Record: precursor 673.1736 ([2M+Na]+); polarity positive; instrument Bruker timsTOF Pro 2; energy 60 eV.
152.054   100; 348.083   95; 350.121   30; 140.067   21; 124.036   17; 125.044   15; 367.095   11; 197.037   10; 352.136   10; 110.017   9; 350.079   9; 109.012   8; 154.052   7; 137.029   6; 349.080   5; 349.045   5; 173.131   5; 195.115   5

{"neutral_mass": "325.0919", "formula": "C14H19N3O2S2", "smiles": "CSc1ccc(N(C)S(=O)(=O)c2cnn(C(C)C)c2)cc1"}
